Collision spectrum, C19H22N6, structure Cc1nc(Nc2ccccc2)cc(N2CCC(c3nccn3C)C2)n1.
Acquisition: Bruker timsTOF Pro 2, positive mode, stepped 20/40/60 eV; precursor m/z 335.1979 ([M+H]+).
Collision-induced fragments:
- large (above 30% of base peak): 98.0607; 121.0758 [C7H9N2+]; 135.0924 [C8H11N2+]; 166.1242; 335.1990 [C19H23N6+]
- medium (5-30%): 200.1273
